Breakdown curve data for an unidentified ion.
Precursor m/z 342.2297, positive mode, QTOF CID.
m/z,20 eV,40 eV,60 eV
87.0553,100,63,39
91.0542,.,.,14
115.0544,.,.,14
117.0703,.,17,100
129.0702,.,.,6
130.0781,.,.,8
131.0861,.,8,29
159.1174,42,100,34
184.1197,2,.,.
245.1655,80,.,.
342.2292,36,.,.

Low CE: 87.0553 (C3H7N2O+) most intense. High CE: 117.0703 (C9H9+) most intense.
Fragmented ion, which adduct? [M+H]+
MS2 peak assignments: 245.1655 C15H21N2O+, 159.1174 C12H15+, 131.0861 C10H11+, 117.0703 C9H9+, 115.0544 C9H7+, 91.0542 C7H7+, 87.0553 C3H7N2O+
Based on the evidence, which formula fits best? C19H27N5O
Output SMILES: CCc1nncn1CCNC(=O)NC(C)c1ccc2c(c1)CCCC2
